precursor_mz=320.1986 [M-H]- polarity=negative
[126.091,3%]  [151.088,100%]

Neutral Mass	321.2052
Candidate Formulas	C10H27N9OS (-0.2 ppm), C17H27N3O3 (+2.0 ppm), C11H28N7O2P (+5.2 ppm), C12H25F2N7O (-9.3 ppm); 15 CHNOPSFCl formulas within 10 ppm
Formula	C17H27N3O3
Rdbe	6
Smiles	CC1CC(C(=O)O)CC(C)N1Cc1noc(C2CCCCC2)n1
Instrument	Bruker timsTOF Pro 2
Collision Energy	40 eV
Ccs	185.1
